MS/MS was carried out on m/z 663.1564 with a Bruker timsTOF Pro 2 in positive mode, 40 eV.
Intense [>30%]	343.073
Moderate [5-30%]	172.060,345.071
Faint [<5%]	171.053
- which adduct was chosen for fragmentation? [2M+Na]+
- What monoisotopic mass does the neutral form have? 320.0831
- Which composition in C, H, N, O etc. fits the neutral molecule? C15H16N2O4S
- Can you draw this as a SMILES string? COc1ccc(S(=O)(=O)N(C)c2ccccc2C(N)=O)cc1
